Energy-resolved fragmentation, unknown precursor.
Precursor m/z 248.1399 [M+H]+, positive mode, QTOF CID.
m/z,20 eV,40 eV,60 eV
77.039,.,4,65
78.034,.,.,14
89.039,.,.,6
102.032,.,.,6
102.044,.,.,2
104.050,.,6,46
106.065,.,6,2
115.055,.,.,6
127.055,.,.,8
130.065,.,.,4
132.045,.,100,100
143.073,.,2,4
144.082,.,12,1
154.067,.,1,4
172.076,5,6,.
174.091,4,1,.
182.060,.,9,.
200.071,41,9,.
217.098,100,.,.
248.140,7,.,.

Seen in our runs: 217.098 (C12H13N2O2+) tops the low-energy scan, 132.045 (C8H6NO+) tops the high-energy scan.
{"fragments": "217.098 C12H13N2O2+; 200.071 C12H10NO2+; 144.082 C10H10N+; 132.045 C8H6NO+; 104.050 C7H6N+; 77.039 C6H5+", "formula": "C13H17N3O2", "smiles": "CNCc1cccc(NC(=O)C2(C(N)=O)CC2)c1", "name": "N'1-{3-[(methylamino)methyl]phenyl}cyclopropane-1,1-dicarboxamide"}
